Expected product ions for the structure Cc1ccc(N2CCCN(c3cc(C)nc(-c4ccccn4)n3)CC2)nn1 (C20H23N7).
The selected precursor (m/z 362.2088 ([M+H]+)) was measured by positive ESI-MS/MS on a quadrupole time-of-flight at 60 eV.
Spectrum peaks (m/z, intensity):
over 30%: 105.045, 122.072, 148.088, 150.103, 170.072, 176.119, 199.099. 5 to 30%: 93.045.
